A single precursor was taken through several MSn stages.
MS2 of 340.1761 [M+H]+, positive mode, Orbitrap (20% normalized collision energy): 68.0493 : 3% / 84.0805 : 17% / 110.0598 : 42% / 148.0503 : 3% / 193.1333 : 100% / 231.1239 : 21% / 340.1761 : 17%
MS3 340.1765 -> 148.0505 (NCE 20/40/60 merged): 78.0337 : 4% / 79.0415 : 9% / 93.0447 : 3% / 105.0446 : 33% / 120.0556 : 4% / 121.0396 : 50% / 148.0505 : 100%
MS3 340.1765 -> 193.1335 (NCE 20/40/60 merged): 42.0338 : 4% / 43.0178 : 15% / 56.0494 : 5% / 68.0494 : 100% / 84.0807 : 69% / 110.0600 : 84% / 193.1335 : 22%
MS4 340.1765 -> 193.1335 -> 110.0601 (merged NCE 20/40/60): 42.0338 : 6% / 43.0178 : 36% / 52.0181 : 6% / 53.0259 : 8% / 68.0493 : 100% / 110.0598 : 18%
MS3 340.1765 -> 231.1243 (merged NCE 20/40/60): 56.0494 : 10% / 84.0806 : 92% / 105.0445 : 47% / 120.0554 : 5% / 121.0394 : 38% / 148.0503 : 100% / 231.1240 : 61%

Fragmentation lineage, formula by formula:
C18H22N5O2+ -(C11H16N2O)-> C7H6N3O+
C18H22N5O2+ -(C7H5N3O)-> C11H17N2O+ -(C5H9N)-> C6H8NO+
C18H22N5O2+ -(C6H7NO)-> C12H15N4O+
{"formula": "C18H21N5O2", "smiles": "Cc1noc(C)c1CN1CCCCC1c1nc(-c2cccnc2)no1", "name": "3-(5-{1-[(3,5-DIMETHYL-1,2-OXAZOL-4-YL)METHYL]PIPERIDIN-2-YL}-1,2,4-OXADIAZOL-3-YL)PYRIDINE"}
